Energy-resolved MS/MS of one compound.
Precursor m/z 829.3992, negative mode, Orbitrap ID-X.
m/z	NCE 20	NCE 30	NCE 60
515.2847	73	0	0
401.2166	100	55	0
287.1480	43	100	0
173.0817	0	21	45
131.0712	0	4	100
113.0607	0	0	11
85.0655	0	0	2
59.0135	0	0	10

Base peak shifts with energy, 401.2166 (C20H33O8-) first, then 131.0712 (C6H11O3-) at the top of the ramp.
ADDUCT: [M+Cl]-
FORMULA: C38H66O17
SMILES: CCC(C)C(OC(C)=O)C(=O)OC(C(=O)OC(C(=O)OC(C(=O)OC(C(=O)OCC(O)C(O)C(O)C(O)CO)C(C)CC)C(C)CC)C(C)CC)C(C)CC
